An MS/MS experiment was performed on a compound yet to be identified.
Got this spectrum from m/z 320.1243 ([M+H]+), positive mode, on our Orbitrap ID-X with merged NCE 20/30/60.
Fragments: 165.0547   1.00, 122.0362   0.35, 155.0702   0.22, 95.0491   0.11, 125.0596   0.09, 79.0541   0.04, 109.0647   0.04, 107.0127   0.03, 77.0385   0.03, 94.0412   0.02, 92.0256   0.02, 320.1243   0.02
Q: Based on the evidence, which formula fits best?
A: C15H17N3O5
Q: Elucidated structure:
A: COc1cc(OC)cc(C(=O)N2CCC3(C2)NC(=O)NC3=O)c1
